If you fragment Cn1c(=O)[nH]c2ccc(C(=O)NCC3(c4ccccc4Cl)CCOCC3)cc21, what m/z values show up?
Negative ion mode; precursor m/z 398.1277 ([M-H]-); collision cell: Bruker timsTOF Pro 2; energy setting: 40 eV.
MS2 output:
398.127 40 C21H21ClN3O3-
362.151 19 C21H20N3O3-
202.062 100 C10H8N3O2-
174.044 5
172.051 3 C9H6N3O-
160.064 6
147.057 6 C8H7N2O-
146.049 22
CCS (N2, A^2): 201.8
